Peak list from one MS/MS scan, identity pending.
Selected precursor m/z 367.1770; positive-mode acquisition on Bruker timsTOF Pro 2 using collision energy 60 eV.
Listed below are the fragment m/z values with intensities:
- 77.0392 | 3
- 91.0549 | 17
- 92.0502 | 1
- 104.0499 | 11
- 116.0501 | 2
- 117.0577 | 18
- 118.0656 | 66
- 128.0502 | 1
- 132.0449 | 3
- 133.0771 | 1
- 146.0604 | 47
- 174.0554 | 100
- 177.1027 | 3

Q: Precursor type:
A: [M+H]+
Q: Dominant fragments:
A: 174.0554 C10H8NO2+; 146.0604 C9H8NO+; 118.0656 C8H8N+; 117.0577 C8H7N+; 91.0549 C7H7+
Q: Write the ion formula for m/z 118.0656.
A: C8H8N+
Q: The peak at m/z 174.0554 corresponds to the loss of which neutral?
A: C10H15N3O
Q: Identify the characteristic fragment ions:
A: 91.0549 = benzyl/tropylium; 77.0392 = phenyl
Q: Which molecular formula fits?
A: C20H22N4O3
Q: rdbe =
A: 12
Q: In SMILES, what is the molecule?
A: O=C1CCc2cc(C(=O)NCc3cccc(N4CCOCC4)n3)ccc2N1
